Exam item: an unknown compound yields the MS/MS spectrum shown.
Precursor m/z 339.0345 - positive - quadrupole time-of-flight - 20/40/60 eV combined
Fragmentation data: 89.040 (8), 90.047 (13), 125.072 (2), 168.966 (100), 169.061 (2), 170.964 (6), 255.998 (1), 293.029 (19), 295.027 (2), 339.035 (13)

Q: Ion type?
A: [M+H]+
Q: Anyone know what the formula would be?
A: C14H15BrN2O3
Q: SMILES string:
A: c1ccc(Br)cc1CN(CC(=O)O)Cc1nocc1C
